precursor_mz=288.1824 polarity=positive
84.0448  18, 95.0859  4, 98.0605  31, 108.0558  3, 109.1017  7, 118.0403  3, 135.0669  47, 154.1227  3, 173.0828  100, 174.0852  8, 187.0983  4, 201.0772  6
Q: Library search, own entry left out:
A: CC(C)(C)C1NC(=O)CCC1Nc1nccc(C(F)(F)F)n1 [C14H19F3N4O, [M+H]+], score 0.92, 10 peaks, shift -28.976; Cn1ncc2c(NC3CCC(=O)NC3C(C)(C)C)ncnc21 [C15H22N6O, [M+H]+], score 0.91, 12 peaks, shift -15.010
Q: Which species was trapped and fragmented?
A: [M+H]+
Q: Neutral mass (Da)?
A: 287.1746
Q: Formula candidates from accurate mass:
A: C7H23ClFN9 (+0.8 ppm), C15H21N5O (+1.8 ppm), C14H25NO5 (+6.4 ppm); 10 CHNOPSFCl formulas within 10 ppm
Q: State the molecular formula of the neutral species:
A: C15H21N5O
Q: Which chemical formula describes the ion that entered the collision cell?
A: C15H22N5O+
Q: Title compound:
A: 2-{[(2S,3R)-2-tert-butyl-6-oxopiperidin-3-yl]amino}-6-methylpyrimidine-4-carbonitrile
Q: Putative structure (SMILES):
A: Cc1cc(C#N)nc(NC2CCC(=O)NC2C(C)(C)C)n1
Q: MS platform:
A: Bruker timsTOF Pro 2
Q: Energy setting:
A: 40 eV
Q: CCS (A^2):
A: 168.5
